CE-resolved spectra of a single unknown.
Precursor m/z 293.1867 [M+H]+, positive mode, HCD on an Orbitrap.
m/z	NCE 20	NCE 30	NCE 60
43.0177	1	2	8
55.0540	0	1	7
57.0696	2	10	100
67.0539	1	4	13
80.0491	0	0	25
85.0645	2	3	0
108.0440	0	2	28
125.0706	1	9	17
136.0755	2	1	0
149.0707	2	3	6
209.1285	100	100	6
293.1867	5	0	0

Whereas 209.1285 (C11H17N2O2+) is the most intense fragment under gentle conditions, 57.0696 (C4H9+) prevails under harsh ones.
1. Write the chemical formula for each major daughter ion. 209.1285 C11H17N2O2+, 125.0706 C6H9N2O+, 108.0440 C6H6NO+, 80.0491 C5H6N+, 67.0539 C5H7+, 57.0696 C4H9+
2. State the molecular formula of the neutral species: C16H24N2O3
3. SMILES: C(NC(=O)C(C)(C)C)c1ccnc(OC2CCOCC2)c1
